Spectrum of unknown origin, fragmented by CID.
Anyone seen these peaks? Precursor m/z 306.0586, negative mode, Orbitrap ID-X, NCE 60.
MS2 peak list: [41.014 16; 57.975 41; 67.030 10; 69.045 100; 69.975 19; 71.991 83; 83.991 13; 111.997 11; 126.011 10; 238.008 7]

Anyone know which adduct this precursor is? [M-H]-. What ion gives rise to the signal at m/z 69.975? C2NS-. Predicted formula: C13H14ClN5S. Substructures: aniline nitrogen; nitrile; thioether; benzene ring; aryl chloride. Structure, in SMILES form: C(Nc1ccc(Cl)cc1)c1nnc(SCC#N)n1CC.
